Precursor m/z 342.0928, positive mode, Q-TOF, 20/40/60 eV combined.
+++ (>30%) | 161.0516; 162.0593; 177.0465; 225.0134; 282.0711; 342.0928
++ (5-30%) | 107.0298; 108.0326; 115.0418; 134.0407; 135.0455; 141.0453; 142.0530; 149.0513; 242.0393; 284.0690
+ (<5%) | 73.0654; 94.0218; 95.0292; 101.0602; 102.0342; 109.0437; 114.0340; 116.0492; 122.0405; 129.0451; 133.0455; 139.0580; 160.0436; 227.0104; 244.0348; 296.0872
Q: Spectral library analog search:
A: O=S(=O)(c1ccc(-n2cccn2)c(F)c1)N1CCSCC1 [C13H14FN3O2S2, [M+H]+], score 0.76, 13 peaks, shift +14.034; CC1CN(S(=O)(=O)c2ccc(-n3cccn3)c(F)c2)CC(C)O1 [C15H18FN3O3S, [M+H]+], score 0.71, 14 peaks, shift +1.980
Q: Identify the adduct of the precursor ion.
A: [M+H]+
Q: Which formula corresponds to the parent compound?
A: C14H16FN3O4S
Q: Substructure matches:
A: ester, methoxy, sulfonamide, benzene ring, pyrazole, aryl fluoride
Q: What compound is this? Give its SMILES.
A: COC(=O)C(C)(C)NS(=O)(=O)c1ccc(-n2cccn2)c(F)c1
Q: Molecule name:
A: methyl 2-[3-fluoro-4-(1H-pyrazol-1-yl)benzenesulfonamido]-2-methylpropanoate
